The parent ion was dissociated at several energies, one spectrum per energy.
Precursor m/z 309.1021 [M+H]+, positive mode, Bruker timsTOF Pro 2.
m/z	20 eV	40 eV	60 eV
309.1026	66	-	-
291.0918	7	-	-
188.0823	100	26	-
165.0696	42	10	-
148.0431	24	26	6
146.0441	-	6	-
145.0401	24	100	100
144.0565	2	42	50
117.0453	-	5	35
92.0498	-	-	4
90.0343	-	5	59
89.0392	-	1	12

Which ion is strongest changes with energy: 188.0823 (C10H10N3O+) at the low end, 145.0401 (C8H5N2O+) at the high end.
Fragments	188.0823 C10H10N3O+, 148.0431 C5H10NO2S+, 145.0401 C8H5N2O+, 144.0565 C8H6N3+, 117.0453 C7H5N2+
Formula	C13H16N4O3S
Smiles	O=C(NCCN1CCCS1(=O)=O)c1n[nH]c2ccccc12
